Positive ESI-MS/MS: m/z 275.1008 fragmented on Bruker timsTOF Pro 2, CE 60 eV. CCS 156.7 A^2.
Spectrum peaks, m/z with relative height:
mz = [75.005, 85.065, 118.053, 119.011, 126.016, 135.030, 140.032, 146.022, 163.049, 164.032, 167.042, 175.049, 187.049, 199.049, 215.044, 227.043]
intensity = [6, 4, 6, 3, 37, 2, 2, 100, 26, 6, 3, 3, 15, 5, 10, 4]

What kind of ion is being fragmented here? [M+H]+. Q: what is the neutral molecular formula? C12H13F3N2O2. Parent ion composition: C12H14F3N2O2+. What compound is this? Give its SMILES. CC1CCC(C(=O)Nc2cc(C(F)(F)F)ccn2)O1.
